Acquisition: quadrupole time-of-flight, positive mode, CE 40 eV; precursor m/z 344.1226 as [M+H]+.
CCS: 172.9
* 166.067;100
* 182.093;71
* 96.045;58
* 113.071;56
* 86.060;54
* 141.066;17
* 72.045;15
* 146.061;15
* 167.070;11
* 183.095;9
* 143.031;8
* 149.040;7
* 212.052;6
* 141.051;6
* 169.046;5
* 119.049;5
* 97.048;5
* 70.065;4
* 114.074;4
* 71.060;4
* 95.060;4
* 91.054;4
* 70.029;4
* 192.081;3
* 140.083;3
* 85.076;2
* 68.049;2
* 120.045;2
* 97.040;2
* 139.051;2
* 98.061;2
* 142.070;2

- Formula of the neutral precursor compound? C15H16F3N3O3
- Elemental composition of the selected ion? C15H17F3N3O3+
- For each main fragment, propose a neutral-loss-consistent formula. 182.093 C8H12N3O2+; 166.067 C9H9FNO+; 96.045 C5H6NO+
- What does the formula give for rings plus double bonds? 8
- functional_groups: urea, benzene ring, trifluoromethyl
- Can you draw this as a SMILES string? Cc1noc(C)c1NC(=O)NCCOc1ccccc1C(F)(F)F
